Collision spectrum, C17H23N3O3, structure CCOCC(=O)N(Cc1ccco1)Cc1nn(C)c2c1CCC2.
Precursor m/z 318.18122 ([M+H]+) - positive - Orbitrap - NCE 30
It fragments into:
53.03833 [2]  81.03313 [100]  135.09134 [98]  162.10219 [2]  203.11764 [7]  215.11791 [13]
